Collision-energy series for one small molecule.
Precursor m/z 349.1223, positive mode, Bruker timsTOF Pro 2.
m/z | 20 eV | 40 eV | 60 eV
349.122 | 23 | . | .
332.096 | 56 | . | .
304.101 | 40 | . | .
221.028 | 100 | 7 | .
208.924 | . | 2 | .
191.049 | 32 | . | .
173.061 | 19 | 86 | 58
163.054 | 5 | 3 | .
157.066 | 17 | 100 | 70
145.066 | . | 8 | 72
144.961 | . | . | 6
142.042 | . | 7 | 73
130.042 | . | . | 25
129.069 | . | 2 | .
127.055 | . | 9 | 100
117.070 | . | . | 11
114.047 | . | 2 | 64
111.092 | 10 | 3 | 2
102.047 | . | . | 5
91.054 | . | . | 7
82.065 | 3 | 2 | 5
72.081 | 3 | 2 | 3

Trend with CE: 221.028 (C11H9O3S+) dominant early, 127.055 (C10H7+) dominant late.
adduct	[M+H]+
fragments	332.096 C17H18NO4S+; 304.101 C16H18NO3S+; 221.028 C11H9O3S+; 157.066 C11H9O+; 145.066 C10H9O+; 142.042 C10H6O+; 127.055 C10H7+; 117.070 C9H9+
formula	C17H20N2O4S
smiles	COc1ccc(S(=O)(=O)N2CCC(C(N)=O)CC2)c2ccccc12
